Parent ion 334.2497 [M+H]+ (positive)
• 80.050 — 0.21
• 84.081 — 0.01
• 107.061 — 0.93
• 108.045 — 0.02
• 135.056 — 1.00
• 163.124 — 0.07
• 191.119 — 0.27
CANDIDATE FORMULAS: C19H31N3O2 (+2.4 ppm), C18H36ClNO2 (-3.1 ppm), C17H30F3N3 (+9.7 ppm); 11 CHNOPSFCl formulas within 10 ppm
FORMULA: C19H31N3O2
FRAGMENTS: 191.119 C11H15N2O+, 163.124 C10H15N2+, 135.056 C7H7N2O+, 107.061 C6H7N2+, 80.050 C5H6N+
SMILES: C1CCN(C(=O)c2cnn(C(C)CC)c2C2CC2)CC1OCCC
NAME: 1-[1-(butan-2-yl)-5-cyclopropyl-1H-pyrazole-4-carbonyl]-3-propoxypiperidine
INSTRUMENT: Bruker timsTOF Pro 2
COLLISION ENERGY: 40 eV
CCS: 181.9
